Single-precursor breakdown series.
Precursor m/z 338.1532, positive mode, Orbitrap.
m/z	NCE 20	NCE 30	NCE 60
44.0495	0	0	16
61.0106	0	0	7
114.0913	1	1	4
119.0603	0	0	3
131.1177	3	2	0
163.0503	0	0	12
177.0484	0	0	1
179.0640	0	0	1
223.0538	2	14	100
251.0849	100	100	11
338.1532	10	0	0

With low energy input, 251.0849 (C12H15N2O2S+) is the prominent product ion; with high energy input, 223.0538 (C10H11N2O2S+) is.
adduct: [M+H]+
fragments: 251.0849 C12H15N2O2S+, 223.0538 C10H11N2O2S+, 44.0495 C2H6N+
formula: C16H23N3O3S
smiles: CCOC(=O)c1ccc(NC(=S)NCCN2CCOCC2)cc1
